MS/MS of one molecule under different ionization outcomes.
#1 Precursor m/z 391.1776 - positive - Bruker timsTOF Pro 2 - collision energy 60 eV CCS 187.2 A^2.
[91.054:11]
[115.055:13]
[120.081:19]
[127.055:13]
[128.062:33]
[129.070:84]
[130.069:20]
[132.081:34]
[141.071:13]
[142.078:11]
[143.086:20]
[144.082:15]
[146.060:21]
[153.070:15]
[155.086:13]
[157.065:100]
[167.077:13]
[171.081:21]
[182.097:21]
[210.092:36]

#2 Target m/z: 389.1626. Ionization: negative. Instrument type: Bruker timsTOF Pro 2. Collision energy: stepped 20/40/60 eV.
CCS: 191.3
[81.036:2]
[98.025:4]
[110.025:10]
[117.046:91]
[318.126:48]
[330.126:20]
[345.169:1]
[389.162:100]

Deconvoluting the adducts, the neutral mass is 390.1703 from 391.1776 as [M+H]+, 390.1699 from 389.1626 as [M-H]-.
1. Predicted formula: C22H22N4O3
2. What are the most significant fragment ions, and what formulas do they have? from the [M-H]- precursor, 330.126 C20H16N3O2-, 318.126 C19H16N3O2-, 117.046 C7H5N2-, 110.025 C5H4NO2-, 98.025 C4H4NO2-
3. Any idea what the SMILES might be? O=C(CC1CCC(=O)NC1=O)NCc1cccc(Cn2cnc3ccccc32)c1
